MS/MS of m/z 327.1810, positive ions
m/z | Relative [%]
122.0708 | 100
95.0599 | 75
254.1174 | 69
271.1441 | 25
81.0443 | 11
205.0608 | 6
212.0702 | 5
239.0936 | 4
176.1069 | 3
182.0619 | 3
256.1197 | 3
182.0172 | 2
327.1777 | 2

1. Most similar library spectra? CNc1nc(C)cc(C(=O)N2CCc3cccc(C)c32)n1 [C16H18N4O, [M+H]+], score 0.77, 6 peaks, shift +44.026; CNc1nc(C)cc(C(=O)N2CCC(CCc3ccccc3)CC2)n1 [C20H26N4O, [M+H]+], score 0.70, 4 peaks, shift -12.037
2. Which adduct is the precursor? [M+H]+
3. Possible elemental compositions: C10H26N6O4S (+0.3 ppm), C18H22N4O2 (-1.7 ppm), C11H22N10S (-3.8 ppm); 17 CHNOPSFCl formulas within 5 ppm
4. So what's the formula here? C18H22N4O2
5. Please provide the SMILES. CNc1nc(C)cc(C(=O)N2CCCCc3c(OC)cccc32)n1
6. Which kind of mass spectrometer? Orbitrap ID-X
7. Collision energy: 45% (normalized)
